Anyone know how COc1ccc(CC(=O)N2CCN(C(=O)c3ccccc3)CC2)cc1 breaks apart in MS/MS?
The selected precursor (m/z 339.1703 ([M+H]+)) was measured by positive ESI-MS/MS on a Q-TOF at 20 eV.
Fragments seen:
over 30%: [105.0340 [C7H5O+] 191.1187 [C11H15N2O+]]
5 to 30%: [121.0654 [C8H9O+] 339.1705 [C20H23N2O3+]]
up to 5%: [77.0389 [C6H5+]]
